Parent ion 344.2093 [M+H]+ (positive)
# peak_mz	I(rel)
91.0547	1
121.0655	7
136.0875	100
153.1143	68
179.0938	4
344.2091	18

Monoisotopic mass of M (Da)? 343.2008. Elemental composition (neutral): C18H25N5O2. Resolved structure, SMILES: COc1cccc(CC(C)NC(=O)NC2CCCn3nc(C)nc32)c1. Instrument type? Bruker timsTOF Pro 2. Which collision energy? 20/40/60 eV combined. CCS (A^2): 177.2.
